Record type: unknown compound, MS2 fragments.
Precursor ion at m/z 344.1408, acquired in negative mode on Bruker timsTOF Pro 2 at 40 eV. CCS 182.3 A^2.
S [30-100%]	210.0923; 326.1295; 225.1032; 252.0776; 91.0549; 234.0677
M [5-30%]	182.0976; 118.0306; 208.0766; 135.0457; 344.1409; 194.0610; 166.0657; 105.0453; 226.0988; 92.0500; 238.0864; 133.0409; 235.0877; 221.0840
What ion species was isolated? [M-H]-. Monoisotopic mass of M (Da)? 345.1477. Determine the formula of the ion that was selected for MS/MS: C21H18N3O2-. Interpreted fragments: 326.1295 C21H16N3O-, 252.0776 C14H10N3O2-, 225.1032 C14H13N2O-, 210.0923 C14H12NO-, 91.0549 C7H7-. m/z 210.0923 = C14H12NO-. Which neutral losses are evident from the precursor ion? H2O (water) to 326.1295. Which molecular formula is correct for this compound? C21H19N3O2. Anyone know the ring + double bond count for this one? 14. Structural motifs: amide, benzene ring, pyridine. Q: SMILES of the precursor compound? Cc1ccccc1C(=O)Nc1ccccc1C(=O)NCc1cccnc1.
